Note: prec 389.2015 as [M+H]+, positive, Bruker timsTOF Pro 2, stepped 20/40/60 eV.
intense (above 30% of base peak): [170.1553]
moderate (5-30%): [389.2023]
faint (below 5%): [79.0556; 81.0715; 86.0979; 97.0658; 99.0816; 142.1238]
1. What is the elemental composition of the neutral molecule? C20H28N4O2S
2. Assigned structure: c1(C)ccc(NC(=O)c2nnc(CN(CCC)CC3CCCCO3)s2)cc1
